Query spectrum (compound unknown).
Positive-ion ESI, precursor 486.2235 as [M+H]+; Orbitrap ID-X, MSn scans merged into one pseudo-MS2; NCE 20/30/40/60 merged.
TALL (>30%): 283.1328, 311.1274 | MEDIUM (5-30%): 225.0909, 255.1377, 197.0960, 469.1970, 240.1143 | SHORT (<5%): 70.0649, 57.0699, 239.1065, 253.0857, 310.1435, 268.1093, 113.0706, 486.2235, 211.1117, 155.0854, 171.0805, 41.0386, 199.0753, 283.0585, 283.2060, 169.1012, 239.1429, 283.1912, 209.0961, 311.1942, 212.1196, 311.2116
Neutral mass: 485.2162. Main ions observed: 311.1274 C19H19O4+, 283.1328 C18H19O3+, 225.0909 C15H13O2+. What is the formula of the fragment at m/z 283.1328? C18H19O3+. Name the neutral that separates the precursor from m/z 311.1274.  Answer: C6H13N3O3. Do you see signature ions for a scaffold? 57.0699 = butyl cation. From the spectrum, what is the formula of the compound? C25H31N3O7. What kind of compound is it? Phenylpropanoids and polyketides / Coumarins and derivatives. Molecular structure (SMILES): CC(C)(C)c1coc2c(C)c3oc(=O)c(CC(=O)NC(CCCNC(N)=O)C(=O)O)c(C)c3cc12. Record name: EiM07-29236.
